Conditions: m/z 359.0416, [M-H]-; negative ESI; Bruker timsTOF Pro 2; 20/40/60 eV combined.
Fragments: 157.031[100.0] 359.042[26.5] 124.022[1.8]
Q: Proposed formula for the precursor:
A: C13H16ClN4O2S2-
Q: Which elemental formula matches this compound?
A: C13H17ClN4O2S2
Q: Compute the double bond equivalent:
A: 7
Q: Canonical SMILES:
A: c1cc(CN(C)C(=O)CSc2nnc(O)n2CCC)sc1Cl
Q: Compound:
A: N-[(5-chlorothiophen-2-yl)methyl]-2-[(5-hydroxy-4-propyl-4H-1,2,4-triazol-3-yl)sulfanyl]-N-methylacetamide
